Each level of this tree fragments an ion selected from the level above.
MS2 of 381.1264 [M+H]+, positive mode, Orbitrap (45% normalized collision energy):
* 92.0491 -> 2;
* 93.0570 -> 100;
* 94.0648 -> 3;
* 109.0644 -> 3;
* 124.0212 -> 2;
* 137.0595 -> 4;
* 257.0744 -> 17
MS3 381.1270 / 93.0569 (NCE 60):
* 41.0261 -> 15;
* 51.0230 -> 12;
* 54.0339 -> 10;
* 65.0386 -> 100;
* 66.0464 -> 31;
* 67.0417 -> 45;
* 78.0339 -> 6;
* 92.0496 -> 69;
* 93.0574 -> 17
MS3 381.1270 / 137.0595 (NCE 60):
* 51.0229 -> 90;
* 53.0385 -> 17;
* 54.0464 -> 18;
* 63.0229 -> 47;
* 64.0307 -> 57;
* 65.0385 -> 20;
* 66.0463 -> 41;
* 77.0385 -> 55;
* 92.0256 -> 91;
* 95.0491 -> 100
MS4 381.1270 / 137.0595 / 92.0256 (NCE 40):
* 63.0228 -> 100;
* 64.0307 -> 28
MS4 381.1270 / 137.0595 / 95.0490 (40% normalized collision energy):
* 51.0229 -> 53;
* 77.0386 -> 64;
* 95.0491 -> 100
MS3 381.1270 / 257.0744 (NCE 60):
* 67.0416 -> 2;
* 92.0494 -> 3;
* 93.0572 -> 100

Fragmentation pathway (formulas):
C21H21N2O3S+, minus C15H14NO3S gives C6H7N+
C21H21N2O3S+, minus C13H12N2OS gives C8H9O2+, minus C2H5O gives C6H4O+
C21H21N2O3S+, minus C13H12N2OS gives C8H9O2+, minus C2H2O gives C6H7O+
C21H21N2O3S+, minus C7H8O2 gives C14H13N2OS+
Q: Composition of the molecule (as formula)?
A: C21H20N2O3S
Q: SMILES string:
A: COc1ccc(OCC(=O)Nc2ccc(SCc3cccnc3)cc2)cc1
